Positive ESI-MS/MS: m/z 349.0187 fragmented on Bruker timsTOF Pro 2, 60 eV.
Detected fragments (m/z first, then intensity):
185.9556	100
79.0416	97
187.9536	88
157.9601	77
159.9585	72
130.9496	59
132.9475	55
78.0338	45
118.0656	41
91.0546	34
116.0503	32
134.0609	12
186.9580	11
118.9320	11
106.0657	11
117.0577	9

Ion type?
[M+H]+
Monoisotopic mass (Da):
348.0110
Parent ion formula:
C15H14BrN2O3+
Which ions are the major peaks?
185.9556 C6H5BrNO+, 157.9601 C5H5BrN+, 79.0416 C5H5N+
Propose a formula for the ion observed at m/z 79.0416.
C5H5N+
Which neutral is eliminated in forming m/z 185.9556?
C9H9NO2
Hallmark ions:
91.0546 = benzyl/tropylium
Formula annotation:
C15H13BrN2O3
What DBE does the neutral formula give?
10
Which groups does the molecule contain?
carboxylic acid, amide, benzene ring, aryl bromide
Annotation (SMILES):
Cn1cc(Br)cc1C(=O)N1CC(C(=O)O)c2ccccc21
